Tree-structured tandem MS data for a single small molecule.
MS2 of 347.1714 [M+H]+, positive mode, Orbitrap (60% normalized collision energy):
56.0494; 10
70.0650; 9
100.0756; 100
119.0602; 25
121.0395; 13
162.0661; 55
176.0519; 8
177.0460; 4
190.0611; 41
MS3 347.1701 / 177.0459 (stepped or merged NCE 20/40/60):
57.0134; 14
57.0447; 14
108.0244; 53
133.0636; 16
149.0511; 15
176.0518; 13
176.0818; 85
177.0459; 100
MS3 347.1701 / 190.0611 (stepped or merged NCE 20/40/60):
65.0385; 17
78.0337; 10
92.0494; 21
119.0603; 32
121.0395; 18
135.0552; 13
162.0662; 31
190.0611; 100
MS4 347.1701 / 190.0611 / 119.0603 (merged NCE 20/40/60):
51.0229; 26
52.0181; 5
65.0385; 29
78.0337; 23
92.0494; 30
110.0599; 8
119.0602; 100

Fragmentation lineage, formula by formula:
C17H23N4O4+, minus C8H15NO2 gives C9H8N3O2+, minus C2HNO2 gives C7H7N2+
FORMULA: C17H22N4O4
SMILES: Cn1nc(-c2ccco2)cc1NC(=O)N1CCOC2(CCCOC2)C1
